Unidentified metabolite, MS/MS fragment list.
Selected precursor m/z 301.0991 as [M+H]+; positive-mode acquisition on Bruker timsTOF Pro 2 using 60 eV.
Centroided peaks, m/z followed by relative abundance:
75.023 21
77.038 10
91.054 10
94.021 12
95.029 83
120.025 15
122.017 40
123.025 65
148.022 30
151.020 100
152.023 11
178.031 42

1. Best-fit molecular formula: C16H13FN2O3
2. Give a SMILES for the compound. O=C1c2ccc(F)cc2C(=O)N1Cc1noc2c1CCCC2
